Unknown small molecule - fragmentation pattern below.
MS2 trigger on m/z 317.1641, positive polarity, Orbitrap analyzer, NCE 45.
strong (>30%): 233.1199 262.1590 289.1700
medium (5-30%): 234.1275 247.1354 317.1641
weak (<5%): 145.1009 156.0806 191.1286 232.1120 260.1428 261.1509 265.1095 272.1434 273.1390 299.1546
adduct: [M+H]+
formula: C21H20N2O
smiles: Cc1ccc(-c2cc(C(=O)NC3CC3)c3ccccc3n2)c(C)c1
